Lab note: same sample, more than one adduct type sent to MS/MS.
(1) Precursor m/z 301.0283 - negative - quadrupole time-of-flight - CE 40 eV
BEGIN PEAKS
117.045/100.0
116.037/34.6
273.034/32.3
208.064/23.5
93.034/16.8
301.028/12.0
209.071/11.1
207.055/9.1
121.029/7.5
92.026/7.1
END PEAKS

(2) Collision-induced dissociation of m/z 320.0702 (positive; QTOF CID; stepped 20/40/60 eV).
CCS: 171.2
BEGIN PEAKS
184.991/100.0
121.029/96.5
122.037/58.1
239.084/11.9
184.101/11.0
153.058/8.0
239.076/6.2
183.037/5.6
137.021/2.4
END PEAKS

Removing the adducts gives 302.0356 from 301.0283 as [M-H]-, 302.0364 from 320.0702 as [M+NH4]+.
Q: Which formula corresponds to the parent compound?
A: C14H10N2O4S
Q: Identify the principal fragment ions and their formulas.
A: from the [M-H]- precursor, 273.034 C13H9N2O3S-; 121.029 C7H5O2-; 117.045 C7H5N2-; 93.034 C6H5O-; 92.026 C6H4O-
Q: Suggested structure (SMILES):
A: N#Cc1ccccc1NS(=O)(=O)c1ccc2c(c1)OCO2
